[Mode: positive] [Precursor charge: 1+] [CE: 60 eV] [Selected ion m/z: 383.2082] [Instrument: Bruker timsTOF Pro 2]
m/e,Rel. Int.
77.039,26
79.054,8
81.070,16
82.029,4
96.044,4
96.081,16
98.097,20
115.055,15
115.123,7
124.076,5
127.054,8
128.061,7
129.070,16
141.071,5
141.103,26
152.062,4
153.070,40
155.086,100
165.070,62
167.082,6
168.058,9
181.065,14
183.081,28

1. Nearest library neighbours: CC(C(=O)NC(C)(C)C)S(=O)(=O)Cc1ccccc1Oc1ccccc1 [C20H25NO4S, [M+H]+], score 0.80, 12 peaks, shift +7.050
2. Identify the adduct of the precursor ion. [M+H]+
3. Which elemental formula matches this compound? C21H26N4O3
4. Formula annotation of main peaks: 183.081 C13H11O+; 165.070 C13H9+; 155.086 C12H11+; 153.070 C12H9+; 141.103 C7H13N2O+; 98.097 C6H12N+; 96.081 C6H10N+; 77.039 C6H5+
5. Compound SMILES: NC(=O)NCC1CCCN(C(=O)NCc2ccccc2Oc2ccccc2)C1
